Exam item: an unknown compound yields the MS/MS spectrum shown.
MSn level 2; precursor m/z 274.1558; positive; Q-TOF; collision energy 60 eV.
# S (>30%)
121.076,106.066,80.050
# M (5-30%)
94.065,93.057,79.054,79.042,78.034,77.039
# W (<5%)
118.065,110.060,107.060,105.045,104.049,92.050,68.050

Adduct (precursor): [M+H]+. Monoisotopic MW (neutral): 273.1477. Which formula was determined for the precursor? C15H20N3O2+. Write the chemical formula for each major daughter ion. 121.076 C7H9N2+, 106.066 C7H8N+, 94.065 C6H8N+, 93.057 C6H7N+, 80.050 C5H6N+, 79.042 C5H5N+, 78.034 C5H4N+, 77.039 C6H5+. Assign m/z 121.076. C7H9N2+. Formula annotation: C15H19N3O2. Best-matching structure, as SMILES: Cc1noc(C)c1CC(=O)N(C)C(C)c1ccncc1.
